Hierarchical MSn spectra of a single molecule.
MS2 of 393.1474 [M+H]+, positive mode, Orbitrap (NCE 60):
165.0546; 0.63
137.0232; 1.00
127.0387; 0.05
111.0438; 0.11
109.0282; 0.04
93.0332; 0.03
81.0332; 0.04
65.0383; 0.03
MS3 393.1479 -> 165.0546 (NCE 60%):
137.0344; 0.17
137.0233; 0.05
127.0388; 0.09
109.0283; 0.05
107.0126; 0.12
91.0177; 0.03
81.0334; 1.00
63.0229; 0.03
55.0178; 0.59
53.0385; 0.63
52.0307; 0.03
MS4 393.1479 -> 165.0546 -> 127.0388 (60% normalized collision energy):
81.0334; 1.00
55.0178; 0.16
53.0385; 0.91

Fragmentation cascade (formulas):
C19H25N2O5S+ -(C10H16N2O2S)-> C9H9O3+ -(C3H2)-> C6H7O3+
Based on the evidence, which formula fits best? C19H24N2O5S
What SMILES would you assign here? CCCOc1ccc(C(=O)Nc2cccc(NS(C)(=O)=O)c2)cc1OCC
